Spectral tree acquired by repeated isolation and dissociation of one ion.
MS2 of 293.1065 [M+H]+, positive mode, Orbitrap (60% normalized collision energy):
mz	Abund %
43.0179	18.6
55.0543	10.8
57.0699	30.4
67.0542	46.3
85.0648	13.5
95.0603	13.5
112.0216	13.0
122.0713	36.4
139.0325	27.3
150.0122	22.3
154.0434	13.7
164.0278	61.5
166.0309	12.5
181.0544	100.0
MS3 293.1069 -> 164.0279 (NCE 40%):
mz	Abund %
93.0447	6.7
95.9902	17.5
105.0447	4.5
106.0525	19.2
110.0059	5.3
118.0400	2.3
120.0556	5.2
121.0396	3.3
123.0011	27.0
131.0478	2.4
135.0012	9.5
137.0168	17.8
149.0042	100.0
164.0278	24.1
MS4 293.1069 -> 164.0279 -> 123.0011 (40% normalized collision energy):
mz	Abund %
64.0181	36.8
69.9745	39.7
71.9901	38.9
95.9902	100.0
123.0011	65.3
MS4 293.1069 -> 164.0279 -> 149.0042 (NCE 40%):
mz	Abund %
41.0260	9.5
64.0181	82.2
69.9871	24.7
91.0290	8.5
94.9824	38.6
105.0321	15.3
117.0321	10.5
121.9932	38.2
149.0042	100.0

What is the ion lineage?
C13H17N4O2S+ -(C6H11NO2)-> C7H6N3S+ -(C2H3N)-> C5H3N2S+
C13H17N4O2S+ -(C6H11NO2)-> C7H6N3S+ -(CH3)-> C6H3N3S+
Formula	C13H16N4O2S
Smiles	n1c(-c2cnn(C)c2)csc1NC(=O)C1CCOCC1
